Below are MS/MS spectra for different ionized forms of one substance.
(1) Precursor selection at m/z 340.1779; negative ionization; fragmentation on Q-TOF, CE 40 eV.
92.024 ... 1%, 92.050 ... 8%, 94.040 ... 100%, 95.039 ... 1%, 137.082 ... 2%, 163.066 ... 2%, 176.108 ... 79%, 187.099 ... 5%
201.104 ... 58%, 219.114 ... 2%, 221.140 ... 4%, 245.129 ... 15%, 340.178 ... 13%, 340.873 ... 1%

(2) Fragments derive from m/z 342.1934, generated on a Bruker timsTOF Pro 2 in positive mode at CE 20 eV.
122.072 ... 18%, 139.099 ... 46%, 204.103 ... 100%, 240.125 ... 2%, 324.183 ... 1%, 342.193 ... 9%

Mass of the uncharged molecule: 341.1852 from 340.1779 as [M-H]-; 341.1861 from 342.1934 as [M+H]+.
formula: C18H23N5O2
fragments: from the [M-H]- precursor, 245.129 C14H17N2O2-, 201.104 C12H13N2O-, 176.108 C11H14NO-, 94.040 C4H4N3-, 92.050 C6H6N-
smiles: CC(C)(C)C(=O)Nc1ccccc1C(=O)NCCNc1ncccn1
